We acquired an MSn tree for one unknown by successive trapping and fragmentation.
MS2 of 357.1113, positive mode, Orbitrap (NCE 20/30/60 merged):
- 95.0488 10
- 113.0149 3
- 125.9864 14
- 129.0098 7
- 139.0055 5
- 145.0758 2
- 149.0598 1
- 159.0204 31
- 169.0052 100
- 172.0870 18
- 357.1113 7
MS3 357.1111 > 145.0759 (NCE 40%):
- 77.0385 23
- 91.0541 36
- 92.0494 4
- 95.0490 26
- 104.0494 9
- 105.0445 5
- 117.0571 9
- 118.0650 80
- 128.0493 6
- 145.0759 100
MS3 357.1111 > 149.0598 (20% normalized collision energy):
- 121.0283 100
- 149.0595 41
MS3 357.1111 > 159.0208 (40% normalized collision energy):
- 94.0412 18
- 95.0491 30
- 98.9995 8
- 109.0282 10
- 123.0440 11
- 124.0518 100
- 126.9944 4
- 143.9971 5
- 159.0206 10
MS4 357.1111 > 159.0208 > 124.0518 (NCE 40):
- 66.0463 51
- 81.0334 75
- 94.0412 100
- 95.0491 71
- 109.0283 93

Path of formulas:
C18H18ClN4O2+ -(C9H9ClN4)-> C9H9O2+
{"adduct": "[M+H]+", "formula": "C18H17ClN4O2", "smiles": "COc1cc(Cl)cc(C(=O)NCCc2cnn(-c3ccccc3)n2)c1"}
